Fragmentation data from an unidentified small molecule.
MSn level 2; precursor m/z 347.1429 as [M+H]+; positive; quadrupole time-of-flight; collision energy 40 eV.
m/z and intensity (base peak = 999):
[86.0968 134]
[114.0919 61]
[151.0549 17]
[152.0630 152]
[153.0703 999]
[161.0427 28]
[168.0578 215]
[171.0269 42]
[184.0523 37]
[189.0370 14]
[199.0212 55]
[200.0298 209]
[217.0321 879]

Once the [M+H]+ adduct is accounted for, M = 347.1429 - 1.0073 = 346.1356 Da.
Considering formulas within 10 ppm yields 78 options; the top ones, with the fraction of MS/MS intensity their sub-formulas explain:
C16H16F2N6O +0.7 ppm, 56%
C18H22N2O3S +1.5 ppm, 98%
C10H26N4O5S2 +3.4 ppm, 85%
C12H23N6O2PS +4.5 ppm, 98%
Fragment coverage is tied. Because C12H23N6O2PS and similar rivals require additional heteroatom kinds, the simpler C18H22N2O3S is chosen (+1.5 ppm; RDBE 9).
Going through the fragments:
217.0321 C12H9O2S+, loss of C6H14N2O
200.0298 C12H8OS+, loss of C6H15N2O2
153.0703 C12H9+, loss of C6H14N2O3S
152.0630 C12H8+, loss of C6H15N2O3S
86.0968 C5H12N+, loss of C13H11NO3S
In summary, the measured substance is CN(C)C(=O)C(C)(C)NS(=O)(=O)c1ccccc1-c1ccccc1, of composition C18H22N2O3S.
